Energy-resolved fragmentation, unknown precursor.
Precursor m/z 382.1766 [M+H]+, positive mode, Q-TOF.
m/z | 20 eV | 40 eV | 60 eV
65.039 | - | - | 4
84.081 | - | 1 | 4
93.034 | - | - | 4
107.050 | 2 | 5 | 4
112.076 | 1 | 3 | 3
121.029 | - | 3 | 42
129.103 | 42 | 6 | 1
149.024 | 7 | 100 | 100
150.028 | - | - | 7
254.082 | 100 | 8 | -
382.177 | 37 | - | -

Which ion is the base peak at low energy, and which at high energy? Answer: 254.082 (C15H12NO3+) and 149.024 (C8H5O3+), respectively.
1. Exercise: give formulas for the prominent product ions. 254.082 C15H12NO3+; 149.024 C8H5O3+; 129.103 C6H13N2O+; 121.029 C7H5O2+
2. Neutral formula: C21H23N3O4
3. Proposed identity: 4-({4-[(3-carbamoylpiperidin-1-yl)methyl]phenyl}carbamoyl)benzoic acid
4. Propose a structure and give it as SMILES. NC(=O)C1CCCN(Cc2ccc(NC(=O)c3ccc(C(=O)O)cc3)cc2)C1
